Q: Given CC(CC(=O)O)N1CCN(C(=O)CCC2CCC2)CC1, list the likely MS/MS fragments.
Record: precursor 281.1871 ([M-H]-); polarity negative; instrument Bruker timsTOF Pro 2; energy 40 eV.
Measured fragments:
Big peaks, > 30 %: 140.108, 109.066
Mid-size peaks, 5–30 %: 195.150, 193.134, 126.092
Small peaks, ≤ 5 %: 152.109
Ion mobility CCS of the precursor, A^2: 175.6
